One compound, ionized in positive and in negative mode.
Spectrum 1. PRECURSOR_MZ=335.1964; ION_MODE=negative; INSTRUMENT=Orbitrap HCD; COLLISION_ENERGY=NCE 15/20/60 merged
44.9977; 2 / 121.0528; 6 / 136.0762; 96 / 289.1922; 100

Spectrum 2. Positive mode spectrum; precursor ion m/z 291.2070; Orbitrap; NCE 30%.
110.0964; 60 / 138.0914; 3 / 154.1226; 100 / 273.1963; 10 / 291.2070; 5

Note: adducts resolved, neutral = 290.1982 from 335.1964 as [M+HCOO]-; 290.1997 from 291.2070 as [M+H]+.
Question: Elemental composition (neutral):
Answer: C17H26N2O2
Question: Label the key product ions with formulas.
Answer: from the [M+HCOO]- precursor, 289.1922 C17H25N2O2-, 136.0762 C8H10NO-, 121.0528 C7H7NO-
Question: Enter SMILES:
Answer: CCc1ccc(O)c(NC(=O)CC(C)C2CCCNC2)c1
